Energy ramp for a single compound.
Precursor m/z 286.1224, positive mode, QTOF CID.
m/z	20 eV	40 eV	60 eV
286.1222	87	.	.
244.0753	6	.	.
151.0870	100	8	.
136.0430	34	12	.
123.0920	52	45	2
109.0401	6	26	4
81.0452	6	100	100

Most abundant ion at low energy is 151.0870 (C8H11N2O+); at high energy it is 81.0452 (C4H5N2+).
Adduct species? [M+H]+
MS2 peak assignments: 151.0870 C8H11N2O+; 136.0430 C4H10NO2S+; 123.0920 C7H11N2+; 109.0401 C5H5N2O+; 81.0452 C4H5N2+
Determine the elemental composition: C12H19N3O3S
Annotated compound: 1-(3-methanesulfonylazetidin-1-yl)-2-[1-(propan-2-yl)-1H-pyrazol-3-yl]ethan-1-one
Output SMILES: N1(C(=O)Cc2ccn(C(C)C)n2)CC(S(C)(=O)=O)C1
